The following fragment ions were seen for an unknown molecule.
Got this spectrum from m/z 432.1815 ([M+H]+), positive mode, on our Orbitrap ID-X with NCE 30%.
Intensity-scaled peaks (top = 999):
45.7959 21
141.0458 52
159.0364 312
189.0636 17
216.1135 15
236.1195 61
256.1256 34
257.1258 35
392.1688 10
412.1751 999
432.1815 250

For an [M+H]+ ion, the uncharged species has mass 432.1815 - 1.0073 = 431.1742 Da.
Taking C19H22F5N5O from the 69 candidates at 5 ppm (-0.5 ppm error, RDBE 9).
Annotated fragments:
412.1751 C19H22F4N5O+, loss of hydrogen fluoride (FH)
257.1258 C13H16F3N2+, loss of C6H7F2N3O
256.1256 C12H16F2N3O+, loss of C7H7F3N2
236.1195 C12H15FN3O+, loss of C7H8F4N2
159.0364 C6H5F2N2O+, loss of C13H18F3N3
141.0458 C6H6FN2O+, loss of C13H17F4N3
Cleavage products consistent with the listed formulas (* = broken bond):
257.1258 *CCC(CC*)CN(C)c1cc(C(F)(F)F)ccn1
256.1256 *CC1CCN(C(=O)c2cn(C)nc2C(F)F)CC1
159.0364 *C(=O)c1cn(C)nc1C(F)F
The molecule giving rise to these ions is CN(CC1CCN(C(=O)c2cn(C)nc2C(F)F)CC1)c1cc(C(F)(F)F)ccn1 (C19H22F5N5O).
